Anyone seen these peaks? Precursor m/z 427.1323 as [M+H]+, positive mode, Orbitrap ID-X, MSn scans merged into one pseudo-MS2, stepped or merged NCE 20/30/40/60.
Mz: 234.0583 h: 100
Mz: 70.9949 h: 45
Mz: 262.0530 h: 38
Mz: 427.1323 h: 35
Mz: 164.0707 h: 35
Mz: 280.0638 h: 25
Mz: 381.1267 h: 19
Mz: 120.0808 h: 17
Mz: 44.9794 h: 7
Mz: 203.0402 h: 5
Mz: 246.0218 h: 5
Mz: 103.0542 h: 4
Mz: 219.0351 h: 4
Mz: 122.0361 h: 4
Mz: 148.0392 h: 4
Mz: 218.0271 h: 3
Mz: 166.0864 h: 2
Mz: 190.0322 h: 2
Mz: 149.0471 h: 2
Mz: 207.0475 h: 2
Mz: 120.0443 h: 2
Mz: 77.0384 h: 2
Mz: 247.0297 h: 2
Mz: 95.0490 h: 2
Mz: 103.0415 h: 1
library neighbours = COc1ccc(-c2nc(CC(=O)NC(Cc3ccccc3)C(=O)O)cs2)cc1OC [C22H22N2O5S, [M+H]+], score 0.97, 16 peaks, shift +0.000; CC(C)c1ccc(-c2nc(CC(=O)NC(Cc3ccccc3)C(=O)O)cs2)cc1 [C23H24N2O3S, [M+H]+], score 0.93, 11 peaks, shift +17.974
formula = C22H22N2O5S
groups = carboxylic acid; amide; methoxy; benzene ring; thiazole
smiles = COc1cccc(-c2nc(CC(=O)NC(Cc3ccccc3)C(=O)O)cs2)c1OC
